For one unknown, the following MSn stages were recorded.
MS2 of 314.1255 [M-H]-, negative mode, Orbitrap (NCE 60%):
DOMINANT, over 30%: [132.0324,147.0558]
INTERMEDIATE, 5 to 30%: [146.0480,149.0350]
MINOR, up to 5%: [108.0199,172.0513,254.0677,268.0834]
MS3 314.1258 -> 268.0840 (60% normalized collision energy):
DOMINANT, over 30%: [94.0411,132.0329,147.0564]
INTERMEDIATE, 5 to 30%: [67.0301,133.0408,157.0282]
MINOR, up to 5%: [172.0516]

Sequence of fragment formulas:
C15H16N5O3- -(C2H6O)-> C13H10N5O2-
- Elemental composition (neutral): C15H17N5O3
- Any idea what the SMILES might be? COCCn1ccc(NC(=O)c2ccc3c(c2)[nH]c(=O)n3C)n1
